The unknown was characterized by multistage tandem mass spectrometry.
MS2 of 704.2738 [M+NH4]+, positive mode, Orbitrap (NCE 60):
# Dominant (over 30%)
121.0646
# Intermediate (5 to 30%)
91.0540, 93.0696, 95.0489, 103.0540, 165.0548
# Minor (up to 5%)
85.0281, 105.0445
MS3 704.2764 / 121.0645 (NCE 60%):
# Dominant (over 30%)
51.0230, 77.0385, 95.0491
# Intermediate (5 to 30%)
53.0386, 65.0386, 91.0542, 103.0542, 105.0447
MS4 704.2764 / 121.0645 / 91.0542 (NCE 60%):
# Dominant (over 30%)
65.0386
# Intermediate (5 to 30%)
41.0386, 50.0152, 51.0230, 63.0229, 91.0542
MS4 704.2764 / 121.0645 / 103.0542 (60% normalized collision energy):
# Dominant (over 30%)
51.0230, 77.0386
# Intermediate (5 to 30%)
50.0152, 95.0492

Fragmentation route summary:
C31H46NO17+, minus C23H37NO16 gives C8H9O+, minus CH2O gives C7H7+
C31H46NO17+, minus C23H37NO16 gives C8H9O+, minus H2O gives C8H7+
What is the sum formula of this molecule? C31H42O17. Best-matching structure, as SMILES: C1(O)C(O)C(COC2OC(CO)C(O)C(O)C2O)OC(OC2OC=C(C(=O)OC)C(CC(=O)OCCc3ccc(O)cc3)C2=CC)C1O. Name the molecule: Excelside b.
